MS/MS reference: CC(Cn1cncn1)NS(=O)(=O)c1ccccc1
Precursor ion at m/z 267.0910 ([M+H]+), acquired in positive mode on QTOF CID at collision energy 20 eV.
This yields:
<pre>
70.0401 = 0.47
77.0387 = 0.17
141.0011 = 0.78
142.9974 = 0.05
198.0591 = 1.00
200.0556 = 0.06
267.0914 = 0.60
</pre>
